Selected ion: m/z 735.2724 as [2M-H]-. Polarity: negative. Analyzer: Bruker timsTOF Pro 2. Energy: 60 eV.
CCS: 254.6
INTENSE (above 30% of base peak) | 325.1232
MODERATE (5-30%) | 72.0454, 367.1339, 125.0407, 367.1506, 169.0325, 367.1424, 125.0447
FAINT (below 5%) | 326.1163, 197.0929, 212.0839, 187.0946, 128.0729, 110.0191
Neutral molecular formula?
C17H24N2O5S
Major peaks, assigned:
197.0929 C9H13N2O3-; 72.0454 C3H6NO-
Unsaturation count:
7
Translate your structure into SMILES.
CCc1sc(C(=O)N2CCOC(CN(CC(=O)O)C(C)=O)C2)cc1C
